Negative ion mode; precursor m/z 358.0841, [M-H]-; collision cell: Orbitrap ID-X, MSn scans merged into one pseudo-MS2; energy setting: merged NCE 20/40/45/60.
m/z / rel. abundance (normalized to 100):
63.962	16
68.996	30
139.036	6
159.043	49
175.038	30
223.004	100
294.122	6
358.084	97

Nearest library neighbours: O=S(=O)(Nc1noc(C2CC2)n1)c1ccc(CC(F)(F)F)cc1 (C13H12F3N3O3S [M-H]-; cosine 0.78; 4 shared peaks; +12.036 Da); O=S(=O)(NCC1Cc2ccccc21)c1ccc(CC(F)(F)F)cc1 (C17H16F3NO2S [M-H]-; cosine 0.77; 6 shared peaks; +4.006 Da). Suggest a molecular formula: C15H16F3N3O2S. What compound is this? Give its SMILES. O=S(=O)(Nc1cnn2c1CCCC2)c1ccc(CC(F)(F)F)cc1.
